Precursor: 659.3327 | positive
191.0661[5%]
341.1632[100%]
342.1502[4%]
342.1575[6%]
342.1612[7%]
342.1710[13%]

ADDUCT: [2M+Na]+
FORMULA: C21H22N2O
INSTRUMENT: Bruker timsTOF Pro 2
COLLISION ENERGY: 40 eV
CCS: 247.1
